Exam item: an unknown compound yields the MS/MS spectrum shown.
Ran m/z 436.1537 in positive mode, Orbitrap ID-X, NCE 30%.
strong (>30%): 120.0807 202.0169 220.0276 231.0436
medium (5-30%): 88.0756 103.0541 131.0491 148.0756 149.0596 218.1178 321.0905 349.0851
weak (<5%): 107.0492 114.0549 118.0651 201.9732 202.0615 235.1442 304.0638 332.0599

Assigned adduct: [M+H]+. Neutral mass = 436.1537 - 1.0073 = 435.1464 Da.
Accurate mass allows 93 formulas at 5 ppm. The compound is C20H25N3O6S (0.0 ppm, 10 rings plus double bonds).
MS2 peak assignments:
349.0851 C16H17N2O5S+, loss of morpholine (C4H9NO)
231.0436 C8H11N2O4S+, loss of C12H15NO2
202.0169 C7H8NO4S+, loss of C13H18N2O2
120.0807 C8H10N+, loss of C12H16N2O6S
103.0541 C8H7+, loss of C12H19N3O6S
Possible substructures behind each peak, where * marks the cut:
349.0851 *C(=O)C(CNC(=O)c1c(C)oc(C)c1S(N)(=O)=O)c1ccccc1
231.0436 *CNC(=O)c1c(C)oc(C)c1S(N)(=O)=O
202.0169 *C(=O)c1c(C)oc(C)c1S(N)(=O)=O
120.0807 *NCC(*)c1ccccc1
The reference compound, Cc1oc(C)c(C(=O)NCC(C(=O)N2CCOCC2)c2ccccc2)c1S(N)(=O)=O, has the formula C20H25N3O6S.
